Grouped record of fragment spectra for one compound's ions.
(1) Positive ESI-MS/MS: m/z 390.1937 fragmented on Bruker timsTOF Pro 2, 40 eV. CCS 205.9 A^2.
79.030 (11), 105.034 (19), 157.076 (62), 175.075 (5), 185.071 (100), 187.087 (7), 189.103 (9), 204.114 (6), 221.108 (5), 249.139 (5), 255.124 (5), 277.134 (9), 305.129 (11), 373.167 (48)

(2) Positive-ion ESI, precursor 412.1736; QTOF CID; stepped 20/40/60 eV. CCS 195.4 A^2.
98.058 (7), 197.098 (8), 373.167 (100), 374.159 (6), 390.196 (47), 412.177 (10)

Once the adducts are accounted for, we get 389.1864 from 390.1937 as [M+H]+, 389.1844 from 412.1736 as [M+Na]+.
formula: C22H23N5O2
fragments: from the [M+Na]+ precursor, 373.167 C22H21N4O2+
smiles: NC(=O)c1ccc(N2CCCC2)c(NC(=O)c2ccc(Cn3cccn3)cc2)c1
